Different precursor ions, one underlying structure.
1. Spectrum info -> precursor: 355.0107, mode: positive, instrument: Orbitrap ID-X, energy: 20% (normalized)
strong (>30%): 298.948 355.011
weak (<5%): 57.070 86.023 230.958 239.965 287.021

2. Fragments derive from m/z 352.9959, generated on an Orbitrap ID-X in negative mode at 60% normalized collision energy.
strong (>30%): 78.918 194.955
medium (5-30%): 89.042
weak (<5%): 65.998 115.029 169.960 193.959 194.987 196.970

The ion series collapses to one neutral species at 354.0034 from 355.0107 as [M+H]+; 354.0032 from 352.9959 as [M-H]-.
{"formula": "C14H15BrN2O2S", "fragments": "from the [M+H]+ precursor, 298.948 C10H8BrN2O2S+, 57.070 C4H9+", "smiles": "CC(C)CSc1nc(O)cc(=O)n1-c1ccc(Br)cc1"}
